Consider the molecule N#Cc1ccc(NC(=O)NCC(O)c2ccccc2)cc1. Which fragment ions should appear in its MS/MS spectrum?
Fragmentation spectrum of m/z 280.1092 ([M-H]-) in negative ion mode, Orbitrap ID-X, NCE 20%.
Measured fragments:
m/e	Abund (%)	ion
117.045	100	C7H5N2-
162.055	22	C9H8NO2-
41.998	5	CNO-
